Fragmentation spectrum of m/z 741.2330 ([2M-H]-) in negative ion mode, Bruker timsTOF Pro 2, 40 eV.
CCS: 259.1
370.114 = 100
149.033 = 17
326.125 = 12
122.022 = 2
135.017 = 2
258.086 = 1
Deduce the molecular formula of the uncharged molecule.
C15H16F3N5O3
Which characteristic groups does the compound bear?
carboxylic acid, amide, piperidine, pyrazole, trifluoromethyl
What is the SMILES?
Cn1ncc(C(F)(F)F)c1C(=O)N1CCC(n2cc(C(=O)O)cn2)CC1
Can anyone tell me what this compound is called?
1-{1-[1-methyl-4-(trifluoromethyl)-1H-pyrazole-5-carbonyl]piperidin-4-yl}-1H-pyrazole-4-carboxylic acid
